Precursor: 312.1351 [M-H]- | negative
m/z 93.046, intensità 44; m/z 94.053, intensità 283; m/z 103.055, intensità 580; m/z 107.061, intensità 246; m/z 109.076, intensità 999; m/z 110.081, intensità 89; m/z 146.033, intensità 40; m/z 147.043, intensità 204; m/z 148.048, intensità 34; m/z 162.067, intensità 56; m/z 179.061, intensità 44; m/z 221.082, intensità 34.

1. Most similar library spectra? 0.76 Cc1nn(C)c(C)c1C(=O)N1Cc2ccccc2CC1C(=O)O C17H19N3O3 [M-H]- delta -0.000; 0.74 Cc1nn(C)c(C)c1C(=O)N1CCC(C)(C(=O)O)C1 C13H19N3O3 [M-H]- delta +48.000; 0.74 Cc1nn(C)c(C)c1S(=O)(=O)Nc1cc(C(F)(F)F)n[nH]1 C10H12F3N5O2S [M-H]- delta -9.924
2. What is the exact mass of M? 313.1426
3. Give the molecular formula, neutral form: C17H19N3O3
4. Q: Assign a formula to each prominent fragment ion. 162.067 C8H8N3O-; 109.076 C6H9N2-; 107.061 C6H7N2-; 103.055 C8H7-; 93.046 C5H5N2-
5. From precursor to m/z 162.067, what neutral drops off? C9H10O2
6. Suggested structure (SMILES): c1cc2c(c(C(=O)O)c1)CN(C(=O)c1c(C)nn(C)c1C)CC2
7. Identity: 2-(1,3,5-trimethyl-1H-pyrazole-4-carbonyl)-1,2,3,4-tetrahydroisoquinoline-8-carboxylic acid
8. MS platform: Bruker timsTOF Pro 2
9. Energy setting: 60 eV
10. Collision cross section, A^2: 194.9
